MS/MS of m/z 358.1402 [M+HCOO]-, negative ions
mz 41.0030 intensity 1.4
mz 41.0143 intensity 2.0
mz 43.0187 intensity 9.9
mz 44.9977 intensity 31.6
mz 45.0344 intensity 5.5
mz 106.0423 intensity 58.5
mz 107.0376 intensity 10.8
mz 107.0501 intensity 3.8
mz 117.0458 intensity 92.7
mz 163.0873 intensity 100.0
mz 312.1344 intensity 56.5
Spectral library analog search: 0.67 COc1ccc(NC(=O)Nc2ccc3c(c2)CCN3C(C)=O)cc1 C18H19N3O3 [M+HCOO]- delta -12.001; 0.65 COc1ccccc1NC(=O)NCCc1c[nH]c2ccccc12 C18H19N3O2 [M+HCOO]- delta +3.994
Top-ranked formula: C17H19N3O3
Main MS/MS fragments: 312.1344 C17H18N3O3-; 163.0873 C9H11N2O-; 117.0458 C7H5N2-; 107.0501 C7H7O-; 107.0376 C6H5NO-; 106.0423 C7H6O-; 45.0344 C2H5O-; 43.0187 C2H3O-
Structure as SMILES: CCOc1ccccc1C=NNC(=O)Nc1ccc(OC)cc1
Instrument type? Orbitrap ID-X, MSn scans merged into one pseudo-MS2
Energy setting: stepped or merged NCE 15/20/40/60
